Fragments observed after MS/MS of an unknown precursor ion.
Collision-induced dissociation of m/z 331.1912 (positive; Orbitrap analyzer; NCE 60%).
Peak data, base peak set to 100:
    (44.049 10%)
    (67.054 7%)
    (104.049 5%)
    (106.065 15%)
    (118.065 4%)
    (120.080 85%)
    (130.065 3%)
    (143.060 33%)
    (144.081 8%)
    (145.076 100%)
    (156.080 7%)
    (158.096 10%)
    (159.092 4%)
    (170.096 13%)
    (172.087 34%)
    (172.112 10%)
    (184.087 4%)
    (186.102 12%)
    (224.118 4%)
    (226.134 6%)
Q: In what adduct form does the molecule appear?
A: [M+H]+
Q: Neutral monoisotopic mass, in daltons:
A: 330.1844
Q: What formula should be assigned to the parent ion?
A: C21H23N4+
Q: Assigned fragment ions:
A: 186.102 C11H12N3+, 172.112 C12H14N+, 172.087 C10H10N3+, 170.096 C12H12N+, 145.076 C9H9N2+, 143.060 C9H7N2+, 120.080 C8H10N+, 106.065 C7H8N+
Q: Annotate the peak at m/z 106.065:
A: C7H8N+
Q: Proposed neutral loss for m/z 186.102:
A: C10H11N
Q: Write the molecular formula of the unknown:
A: C21H22N4
Q: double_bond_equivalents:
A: 13
Q: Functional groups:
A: aniline nitrogen; benzene ring; pyrrolidine
Q: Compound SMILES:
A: Cc1nc2ccccc2nc1N1CC2CN(c3ccccc3)CC2C1
